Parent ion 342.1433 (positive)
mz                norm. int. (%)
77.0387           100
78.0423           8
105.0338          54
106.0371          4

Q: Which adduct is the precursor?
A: [M+H]+
Q: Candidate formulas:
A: C14H23F3NO3P (-2.2 ppm), C16H18F3N3O2 (+2.7 ppm), C16H21F2N3OS (-3.9 ppm), C15H29Cl2NOS (+3.9 ppm), C13H22ClF6N (+4.5 ppm); 57 CHNOPSFCl formulas within 10 ppm
Q: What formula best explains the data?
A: C16H18F3N3O2
Q: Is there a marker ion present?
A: 105.0338 = benzoyl; 77.0387 = phenyl
Q: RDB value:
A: 8
Q: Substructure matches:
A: amide; benzene ring; trifluoromethyl
Q: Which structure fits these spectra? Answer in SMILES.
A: c1ccccc1C(=O)NC(c1nc(CCC(F)(F)F)no1)C(C)C
Q: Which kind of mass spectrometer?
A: Bruker timsTOF Pro 2
Q: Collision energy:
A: 60 eV
Q: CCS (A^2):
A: 174.2
